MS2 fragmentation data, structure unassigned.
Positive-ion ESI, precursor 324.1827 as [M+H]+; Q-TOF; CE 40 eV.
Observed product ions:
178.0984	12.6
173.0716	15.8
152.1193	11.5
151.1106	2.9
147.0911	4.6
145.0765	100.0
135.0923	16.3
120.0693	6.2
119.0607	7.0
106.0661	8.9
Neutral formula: C18H21N5O. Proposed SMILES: c1(N(C)C)cc(CNC(=O)Cc2cn3cccc(C)c3n2)ccn1.
